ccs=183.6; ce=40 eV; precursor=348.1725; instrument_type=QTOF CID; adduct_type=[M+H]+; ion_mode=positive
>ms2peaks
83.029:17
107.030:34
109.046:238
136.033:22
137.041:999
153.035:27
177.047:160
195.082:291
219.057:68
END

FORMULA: C18H22FN3O3
SMILES: Cc1nc(C2CCCN2C(=O)c2ccc(F)c(COC(C)C)c2)no1
